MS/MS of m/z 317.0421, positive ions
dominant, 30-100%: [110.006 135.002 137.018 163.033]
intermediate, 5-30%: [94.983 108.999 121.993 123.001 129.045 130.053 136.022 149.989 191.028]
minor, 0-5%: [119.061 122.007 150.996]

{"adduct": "[M+H]+", "neutral_mass": "316.0340", "formula": "C15H12N2O2S2", "fragments": "137.018 C6H5N2S+, 135.002 C6H3N2S+, 110.006 C5H4NS+", "smiles": "N#Cc1ccsc1N1CCC(Sc2ccccc2O)C1=O", "name": "2-{3-[(2-hydroxyphenyl)sulfanyl]-2-oxopyrrolidin-1-yl}thiophene-3-carbonitrile", "instrument": "Bruker timsTOF Pro 2", "collision_energy": "60 eV", "ccs": "167.9"}
